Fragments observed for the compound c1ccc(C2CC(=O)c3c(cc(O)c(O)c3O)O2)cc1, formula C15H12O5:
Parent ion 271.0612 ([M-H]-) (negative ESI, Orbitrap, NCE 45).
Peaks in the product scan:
65.0027 46
95.0132 69 C5H3O2-
111.0082 165 C5H3O3-
123.0081 56 C6H3O3-
124.0159 364 C6H4O3-
136.0159 93 C7H4O3-
136.9873 141 C6HO4-
139.0029 317 C6H3O4-
152.0107 413 C7H4O4-
157.0652 52
166.9979 125 C7H3O5-
171.0806 43 C12H11O-
173.0599 116
185.0598 55 C12H9O2-
201.0547 50 C12H9O3-
209.0596 42 C14H9O2-
225.0548 206 C14H9O3-
243.0653 1000 C14H11O4-
253.0498 93 C15H9O4-
271.0602 138 C15H11O5-
